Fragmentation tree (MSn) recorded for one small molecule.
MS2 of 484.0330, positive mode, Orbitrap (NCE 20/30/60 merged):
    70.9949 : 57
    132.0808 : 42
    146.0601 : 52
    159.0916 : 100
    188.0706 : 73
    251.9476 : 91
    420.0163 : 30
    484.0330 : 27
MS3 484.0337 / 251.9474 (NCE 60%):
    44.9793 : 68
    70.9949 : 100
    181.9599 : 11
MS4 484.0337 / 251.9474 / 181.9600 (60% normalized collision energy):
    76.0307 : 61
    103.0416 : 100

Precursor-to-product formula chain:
C22H19BrN3O3S+, minus C12H12N2O3 gives C10H7BrNS+
ADDUCT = [M+H]+
FORMULA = C22H18BrN3O3S
CLASS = Organic acids and derivatives / Carboxylic acids and derivatives
SMILES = O=C(Cc1csc(-c2cccc(Br)c2)n1)NC(Cc1c[nH]c2ccccc12)C(=O)O
